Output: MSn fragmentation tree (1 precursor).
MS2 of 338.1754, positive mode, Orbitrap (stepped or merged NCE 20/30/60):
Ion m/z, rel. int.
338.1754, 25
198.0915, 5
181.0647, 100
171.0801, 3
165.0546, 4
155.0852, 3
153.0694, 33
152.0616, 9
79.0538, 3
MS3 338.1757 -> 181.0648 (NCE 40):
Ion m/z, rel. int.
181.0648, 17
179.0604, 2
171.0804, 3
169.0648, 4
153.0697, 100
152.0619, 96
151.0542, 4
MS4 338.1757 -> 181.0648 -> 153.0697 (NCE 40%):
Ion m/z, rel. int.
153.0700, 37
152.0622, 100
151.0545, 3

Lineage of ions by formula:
C21H24NO3+ -(C8H15NO2)-> C13H9O+ -(CO)-> C12H9+
Question: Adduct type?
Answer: [M+H]+
Question: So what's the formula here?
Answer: C21H23NO3
Question: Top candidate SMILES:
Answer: O=C(NC1CCC2OCCOC2C1)c1ccc(-c2ccccc2)cc1
